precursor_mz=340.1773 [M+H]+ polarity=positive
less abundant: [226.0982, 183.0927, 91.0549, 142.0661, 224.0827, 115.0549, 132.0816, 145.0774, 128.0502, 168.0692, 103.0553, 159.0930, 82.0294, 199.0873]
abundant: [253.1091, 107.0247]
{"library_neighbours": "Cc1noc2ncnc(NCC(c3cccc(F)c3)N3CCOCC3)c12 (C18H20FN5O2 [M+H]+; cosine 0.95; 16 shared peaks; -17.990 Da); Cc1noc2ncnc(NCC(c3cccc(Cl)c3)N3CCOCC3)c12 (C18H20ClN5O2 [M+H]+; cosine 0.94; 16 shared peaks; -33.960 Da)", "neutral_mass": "339.1695", "candidate_formulas": "C18H21N5O2 (+1.5 ppm), C12H23F2N5O4 (-5.3 ppm), C15H25N5O2S (-8.5 ppm), C13H19F2N9 (-9.2 ppm), C10H22FN7O5 (+10.0 ppm); 34 CHNOPSFCl formulas within 10 ppm", "formula": "C18H21N5O2", "fragments": "253.1091 C14H13N4O+; 142.0661 C10H8N+; 91.0549 C7H7+", "smiles": "c1(NCC(c2ccccc2)N2CCOCC2)ncnc2onc(C)c12", "instrument": "Bruker timsTOF Pro 2", "collision_energy": "40 eV", "ccs": "180.6"}
